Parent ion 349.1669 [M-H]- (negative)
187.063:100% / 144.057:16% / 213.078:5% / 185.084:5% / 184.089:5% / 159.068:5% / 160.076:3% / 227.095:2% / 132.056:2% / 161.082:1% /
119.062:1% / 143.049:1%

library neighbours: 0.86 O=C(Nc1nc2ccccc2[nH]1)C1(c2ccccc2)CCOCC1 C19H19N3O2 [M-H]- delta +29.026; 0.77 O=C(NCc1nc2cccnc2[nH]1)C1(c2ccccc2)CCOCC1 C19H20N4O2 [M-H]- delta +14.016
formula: C20H22N4O2
smiles: n1cnc(NC(=O)C2CCOC2)c2c(C)c(C)n(Cc3ccccc3)c12
instrument: Bruker timsTOF Pro 2
collision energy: 60 eV
ccs: 193.3
